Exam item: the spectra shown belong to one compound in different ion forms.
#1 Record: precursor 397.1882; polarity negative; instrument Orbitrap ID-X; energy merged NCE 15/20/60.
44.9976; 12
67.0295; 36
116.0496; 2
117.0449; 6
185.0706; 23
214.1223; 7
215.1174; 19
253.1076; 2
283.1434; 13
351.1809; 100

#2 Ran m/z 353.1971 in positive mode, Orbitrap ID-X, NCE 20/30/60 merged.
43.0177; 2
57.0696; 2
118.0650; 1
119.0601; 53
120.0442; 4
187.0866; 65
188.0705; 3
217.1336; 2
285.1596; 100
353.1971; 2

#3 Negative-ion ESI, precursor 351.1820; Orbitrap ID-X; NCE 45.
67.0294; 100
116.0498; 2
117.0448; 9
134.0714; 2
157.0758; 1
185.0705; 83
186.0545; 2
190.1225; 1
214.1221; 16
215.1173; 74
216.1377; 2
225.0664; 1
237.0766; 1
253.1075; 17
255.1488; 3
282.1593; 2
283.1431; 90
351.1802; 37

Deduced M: 352.1900 from 397.1882 as [M+HCOO]-, 352.1898 from 353.1971 as [M+H]+, 352.1893 from 351.1820 as [M-H]-.
{"formula": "C20H24N4O2", "fragments": "from the [M-H]- precursor, 283.1431 C17H19N2O2-, 255.1488 C16H19N2O-, 253.1075 C14H13N4O-, 185.0705 C11H9N2O-, 67.0294 C3H3N2-", "name": "3,3-DIMETHYL-N-(4-{5-METHYL-4-[(1H-PYRAZOL-1-YL)METHYL]-1,3-OXAZOL-2-YL}PHENYL)BUTANAMIDE", "smiles": "Cc1oc(-c2ccc(NC(=O)CC(C)(C)C)cc2)nc1Cn1cccn1"}
